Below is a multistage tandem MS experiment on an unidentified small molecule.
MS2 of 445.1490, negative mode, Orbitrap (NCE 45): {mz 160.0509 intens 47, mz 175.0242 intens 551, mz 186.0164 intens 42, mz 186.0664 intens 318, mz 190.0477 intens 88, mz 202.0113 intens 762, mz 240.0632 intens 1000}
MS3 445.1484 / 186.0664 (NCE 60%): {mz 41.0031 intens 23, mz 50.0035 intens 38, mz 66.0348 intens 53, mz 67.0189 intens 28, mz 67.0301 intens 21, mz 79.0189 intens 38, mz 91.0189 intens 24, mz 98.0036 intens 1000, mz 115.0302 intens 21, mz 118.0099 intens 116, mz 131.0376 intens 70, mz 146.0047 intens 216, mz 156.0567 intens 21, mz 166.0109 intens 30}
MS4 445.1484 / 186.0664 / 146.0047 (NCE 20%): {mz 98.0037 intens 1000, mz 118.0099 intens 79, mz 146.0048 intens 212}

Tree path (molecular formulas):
C22H20F3N4O3-, minus C12H12F3NO2 gives C10H8N3O-
{"adduct": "[M-H]-", "formula": "C22H21F3N4O3", "smiles": "COc1ccc(C(F)(F)F)cc1NC(=O)C1CCCN(c2ccc(-c3ccco3)nn2)C1"}
